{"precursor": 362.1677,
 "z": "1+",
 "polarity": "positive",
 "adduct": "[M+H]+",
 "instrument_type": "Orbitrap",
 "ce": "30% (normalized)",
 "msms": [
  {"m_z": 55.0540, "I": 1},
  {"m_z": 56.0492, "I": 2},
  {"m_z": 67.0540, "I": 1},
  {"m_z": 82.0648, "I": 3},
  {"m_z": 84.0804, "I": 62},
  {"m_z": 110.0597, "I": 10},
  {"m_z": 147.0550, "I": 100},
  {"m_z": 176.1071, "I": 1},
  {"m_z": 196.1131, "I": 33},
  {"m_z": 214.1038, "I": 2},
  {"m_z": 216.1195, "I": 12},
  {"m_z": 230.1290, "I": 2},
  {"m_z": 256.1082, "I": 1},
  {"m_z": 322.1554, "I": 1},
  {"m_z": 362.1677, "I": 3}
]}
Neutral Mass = 361.1602
Precursor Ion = C19H22F2N3O2+
Fragments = 216.1195 C11H16F2NO+, 196.1131 C11H15FNO+, 147.0550 C8H7N2O+, 110.0597 C6H8NO+, 84.0804 C5H10N+
Diagnostic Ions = 84.0804 = tetrahydropyridinium (piperidine type)
Formula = C19H21F2N3O2
Rdbe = 10
Groups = amide, benzene ring, piperidine, pyrimidine
Smiles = O=C(CC1CC(F)(F)C1)N1CCC(n2cnc3ccccc3c2=O)CC1
